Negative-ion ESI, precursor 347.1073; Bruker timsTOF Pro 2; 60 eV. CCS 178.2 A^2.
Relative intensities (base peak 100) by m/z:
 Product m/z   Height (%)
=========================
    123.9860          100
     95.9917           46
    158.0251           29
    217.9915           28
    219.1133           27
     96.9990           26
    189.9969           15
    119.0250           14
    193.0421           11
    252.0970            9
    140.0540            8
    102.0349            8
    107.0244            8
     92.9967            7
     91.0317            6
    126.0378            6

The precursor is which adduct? [M-H]-. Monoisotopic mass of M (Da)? 348.1144. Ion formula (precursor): C17H19N2O4S-. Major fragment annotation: 217.9915 C10H4NO3S-, 189.9969 C9H4NO2S-, 123.9860 C5H2NOS-, 96.9990 C4H3NS-, 95.9917 C4H2NS-. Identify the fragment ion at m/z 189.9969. C9H4NO2S-. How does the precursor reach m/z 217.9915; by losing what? C7H15NO. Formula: C17H20N2O4S. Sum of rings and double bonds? 9. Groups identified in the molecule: amide; morpholine; furan; thiophene. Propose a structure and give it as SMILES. CC1CN(C(=O)c2ccsc2NC(=O)c2ccco2)CC(C)(C)O1.
